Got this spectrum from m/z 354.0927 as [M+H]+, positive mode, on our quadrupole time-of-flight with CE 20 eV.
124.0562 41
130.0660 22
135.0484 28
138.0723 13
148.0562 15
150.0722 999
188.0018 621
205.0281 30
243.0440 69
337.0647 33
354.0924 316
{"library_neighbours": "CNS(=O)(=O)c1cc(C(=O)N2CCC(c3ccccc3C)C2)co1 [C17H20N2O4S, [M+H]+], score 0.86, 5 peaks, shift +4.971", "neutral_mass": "353.0846", "candidate_formulas": "C13H10F3N7O2 (+1.7 ppm), C15H16FN3O4S (+2.5 ppm), C18H13ClFN5 (+3.0 ppm); 104 CHNOPSFCl formulas within 10 ppm", "formula": "C15H16FN3O4S", "fragments": "337.0647 C15H14FN2O4S+, 243.0440 C9H11N2O4S+, 188.0018 C6H6NO4S+, 150.0722 C9H9FN+, 124.0562 C7H7FN+", "groups": "amide; aniline nitrogen; sulfonamide; benzene ring; furan; aryl fluoride", "name": "4-{3-[(4-fluorophenyl)amino]azetidine-1-carbonyl}-N-methylfuran-2-sulfonamide", "smiles": "O=S(=O)(NC)c1cc(C(=O)N2CC(Nc3ccc(F)cc3)C2)co1"}
